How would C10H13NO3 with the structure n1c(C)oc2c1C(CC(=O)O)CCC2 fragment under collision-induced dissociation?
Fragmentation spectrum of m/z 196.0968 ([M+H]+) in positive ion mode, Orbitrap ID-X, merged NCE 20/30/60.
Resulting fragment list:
**> 30 %** 136.0755 67.0538
**5–30 %** 178.0864 196.0969 95.0487 65.0382
**≤ 5 %** 108.0803
